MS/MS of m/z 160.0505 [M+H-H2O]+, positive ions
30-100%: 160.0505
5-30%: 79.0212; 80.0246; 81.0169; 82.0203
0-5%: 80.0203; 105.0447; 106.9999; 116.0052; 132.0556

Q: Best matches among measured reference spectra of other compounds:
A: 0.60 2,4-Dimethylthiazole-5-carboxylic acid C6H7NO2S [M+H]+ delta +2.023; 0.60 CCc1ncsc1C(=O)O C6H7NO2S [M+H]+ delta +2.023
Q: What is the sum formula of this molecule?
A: C8H7N3O2
Q: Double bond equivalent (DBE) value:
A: 7
Q: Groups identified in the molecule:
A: carboxylic acid, pyrazole, pyrimidine
Q: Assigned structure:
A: Cc1nn2cccnc2c1C(=O)O
Q: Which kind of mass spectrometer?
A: Orbitrap ID-X
Q: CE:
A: NCE 15%
